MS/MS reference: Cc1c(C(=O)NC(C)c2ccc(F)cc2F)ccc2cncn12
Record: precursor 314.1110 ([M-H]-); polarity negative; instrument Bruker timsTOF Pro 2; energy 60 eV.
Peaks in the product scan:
73.008 78
93.015 578
113.020 79
115.030 107
129.046 58
130.054 999
155.049 541
156.057 467
